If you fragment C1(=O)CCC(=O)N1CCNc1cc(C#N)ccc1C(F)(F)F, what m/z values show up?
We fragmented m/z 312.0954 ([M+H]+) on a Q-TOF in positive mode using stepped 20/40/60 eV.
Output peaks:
84.0447   23; 98.0601   128; 112.0396   49; 126.0553   1000; 173.0517   164; 252.0772   76
272.0839   121; 292.0898   194; 312.0962   122
CCS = 168.2
